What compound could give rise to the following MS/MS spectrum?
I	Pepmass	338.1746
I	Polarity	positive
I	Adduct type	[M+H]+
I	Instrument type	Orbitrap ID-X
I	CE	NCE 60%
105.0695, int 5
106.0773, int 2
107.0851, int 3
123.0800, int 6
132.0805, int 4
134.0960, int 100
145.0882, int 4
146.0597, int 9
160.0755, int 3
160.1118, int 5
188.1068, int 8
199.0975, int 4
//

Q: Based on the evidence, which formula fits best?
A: C21H23NO3
Q: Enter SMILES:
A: Cc1ccc(OC(=O)C2CC(=O)N(c3ccc(C)c(C)c3)C2)cc1C
